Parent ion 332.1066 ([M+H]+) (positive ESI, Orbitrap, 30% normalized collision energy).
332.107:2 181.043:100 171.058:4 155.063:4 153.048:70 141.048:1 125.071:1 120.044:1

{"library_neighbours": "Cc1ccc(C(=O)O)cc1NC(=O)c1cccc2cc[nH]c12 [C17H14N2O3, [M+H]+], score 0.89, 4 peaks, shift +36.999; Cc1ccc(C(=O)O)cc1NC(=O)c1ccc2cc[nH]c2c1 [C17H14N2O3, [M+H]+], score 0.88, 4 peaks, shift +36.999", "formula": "C16H17N3O3S", "precursor_ion": "C16H18N3O3S+", "groups": "ester, amide, methoxy, thioether, benzene ring, pyrimidine", "smiles": "COC(=O)c1cccc(NC(=O)CSc2cc(C)nc(C)n2)c1"}
